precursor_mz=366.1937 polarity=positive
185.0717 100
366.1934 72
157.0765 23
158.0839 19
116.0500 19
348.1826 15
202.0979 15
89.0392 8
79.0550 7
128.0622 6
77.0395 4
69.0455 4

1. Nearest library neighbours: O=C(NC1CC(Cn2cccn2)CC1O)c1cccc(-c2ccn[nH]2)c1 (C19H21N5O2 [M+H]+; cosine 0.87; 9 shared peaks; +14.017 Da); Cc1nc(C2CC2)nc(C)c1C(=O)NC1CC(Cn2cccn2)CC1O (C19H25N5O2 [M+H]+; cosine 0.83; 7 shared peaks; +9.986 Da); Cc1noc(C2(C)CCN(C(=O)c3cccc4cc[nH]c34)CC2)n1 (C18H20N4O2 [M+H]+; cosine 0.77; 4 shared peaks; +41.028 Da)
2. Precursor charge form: [M+H]+
3. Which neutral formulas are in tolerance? C17H24FN5O3 (+0.3 ppm), C14H28ClF4N3O (+2.0 ppm), C12H27F4N5OS (-2.2 ppm), C20H23N5O2 (+3.4 ppm); 39 CHNOPSFCl formulas within 10 ppm
4. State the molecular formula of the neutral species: C20H23N5O2
5. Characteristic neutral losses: H2O (water) to 348.1826
6. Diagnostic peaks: 77.0395 = phenyl
7. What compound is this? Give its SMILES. Cc1nnc2ccc(C(=O)NC3CC(Cn4cccn4)CC3O)cc2c1C
8. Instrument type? Bruker timsTOF Pro 2
9. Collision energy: stepped 20/40/60 eV
10. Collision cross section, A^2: 191.8
